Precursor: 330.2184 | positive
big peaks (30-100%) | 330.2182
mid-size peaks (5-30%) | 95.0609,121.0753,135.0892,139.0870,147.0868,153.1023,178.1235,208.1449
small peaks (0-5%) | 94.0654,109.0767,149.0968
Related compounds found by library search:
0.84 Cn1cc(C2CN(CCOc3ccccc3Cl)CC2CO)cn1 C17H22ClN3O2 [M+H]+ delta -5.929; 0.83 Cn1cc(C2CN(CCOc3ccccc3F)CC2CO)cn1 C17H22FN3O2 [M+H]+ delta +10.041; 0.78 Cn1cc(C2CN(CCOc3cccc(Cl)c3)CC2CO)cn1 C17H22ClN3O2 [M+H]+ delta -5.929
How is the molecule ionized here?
[M+H]+
Determine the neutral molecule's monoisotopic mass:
329.2103
Candidate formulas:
C19H27N3O2 (+2.4 ppm), C18H32ClNO2 (-3.1 ppm), C9H25F2N9O2 (+3.6 ppm), C14H25F2N7 (-8.6 ppm); 20 CHNOPSFCl formulas within 10 ppm
Top-ranked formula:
C19H27N3O2
Q: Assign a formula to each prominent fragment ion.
208.1449 C11H18N3O+, 178.1235 C11H16NO+, 153.1023 C8H13N2O+, 139.0870 C7H11N2O+, 121.0753 C7H9N2+, 109.0767 C6H9N2+, 95.0609 C5H7N2+, 94.0654 C6H8N+
Proper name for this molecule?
[(3S,4R)-1-[2-(2,5-dimethylphenoxy)ethyl]-4-(1-methyl-1H-pyrazol-4-yl)pyrrolidin-3-yl]methanol
Top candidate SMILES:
Cc1ccc(C)c(OCCN2CC(CO)C(c3cnn(C)c3)C2)c1
Instrument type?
Bruker timsTOF Pro 2
CE:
stepped 20/40/60 eV
Collision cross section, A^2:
187.8
